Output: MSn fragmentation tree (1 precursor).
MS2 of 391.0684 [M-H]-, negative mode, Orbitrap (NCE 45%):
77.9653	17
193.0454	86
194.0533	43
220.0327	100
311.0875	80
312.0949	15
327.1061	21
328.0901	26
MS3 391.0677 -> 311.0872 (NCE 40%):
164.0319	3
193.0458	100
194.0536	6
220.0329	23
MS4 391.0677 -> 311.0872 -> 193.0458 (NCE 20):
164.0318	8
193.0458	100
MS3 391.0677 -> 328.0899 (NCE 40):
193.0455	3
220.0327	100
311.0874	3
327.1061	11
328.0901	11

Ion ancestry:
C17H13F2N4O3S- -(H2NO2S)-> C17H11F2N3O-
1. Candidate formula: C17H14F2N4O3S
2. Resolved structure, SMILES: NS(=O)(=O)Cc1ccc(C(=O)Nc2cc(-c3cc(F)cc(F)c3)[nH]n2)cc1
